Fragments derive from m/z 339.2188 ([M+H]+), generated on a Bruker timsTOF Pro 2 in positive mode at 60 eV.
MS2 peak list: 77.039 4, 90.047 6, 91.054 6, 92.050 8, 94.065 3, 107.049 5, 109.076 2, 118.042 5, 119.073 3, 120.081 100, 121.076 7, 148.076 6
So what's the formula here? C20H26N4O
Can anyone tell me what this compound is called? N-methyl-4-[(3-{[(6-methylpyridin-2-yl)amino]methyl}pyrrolidin-1-yl)methyl]benzamide
Putative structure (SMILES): CNC(=O)c1ccc(CN2CCC(CNc3cccc(C)n3)C2)cc1
